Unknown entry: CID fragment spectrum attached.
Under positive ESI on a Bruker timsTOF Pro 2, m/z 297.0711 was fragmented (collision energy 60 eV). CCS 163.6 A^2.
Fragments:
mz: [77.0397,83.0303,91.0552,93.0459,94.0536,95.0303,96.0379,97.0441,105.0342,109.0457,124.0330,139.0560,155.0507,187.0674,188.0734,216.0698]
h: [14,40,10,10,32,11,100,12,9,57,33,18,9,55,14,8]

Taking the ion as [M+H]+, the neutral mass is 297.0711 - 1.0073 = 296.0638 Da.
Taking C13H13FN2O3S from the 60 candidates at 10 ppm (+2.5 ppm error, RDBE 8).
Key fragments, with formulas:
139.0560 C8H8FO+, loss of C5H6N2O2S
109.0457 C7H6F+, loss of C6H8N2O3S; fluorobenzyl
96.0379 C6H5F+, loss of C7H9N2O3S
95.0303 C6H4F+, loss of C7H10N2O3S
Putative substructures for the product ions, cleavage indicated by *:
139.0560 *c1ccc(OC)c(F)c1C
109.0457 *c1ccc(*)c(F)c1C
Correct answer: COc1ccc(S(=O)(=O)Nc2ccccn2)c(C)c1F with formula C13H13FN2O3S
